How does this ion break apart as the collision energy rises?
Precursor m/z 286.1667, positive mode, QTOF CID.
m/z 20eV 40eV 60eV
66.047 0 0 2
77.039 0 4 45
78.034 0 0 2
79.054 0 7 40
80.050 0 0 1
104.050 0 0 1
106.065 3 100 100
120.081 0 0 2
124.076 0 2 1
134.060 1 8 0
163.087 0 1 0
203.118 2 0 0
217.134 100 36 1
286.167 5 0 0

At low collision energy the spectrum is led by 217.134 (C13H17N2O+); at high energy, 106.065 (C7H8N+) takes over.
Q: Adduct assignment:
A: [M+H]+
Q: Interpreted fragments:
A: 217.134 C13H17N2O+; 106.065 C7H8N+; 77.039 C6H5+
Q: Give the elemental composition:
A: C15H19N5O
Q: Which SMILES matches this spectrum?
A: CCc1ccnc(C(=O)N2CCCC2Cn2ccnn2)c1
Q: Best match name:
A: 4-ethyl-2-[(2S)-2-[(1H-1,2,3-triazol-1-yl)methyl]pyrrolidine-1-carbonyl]pyridine
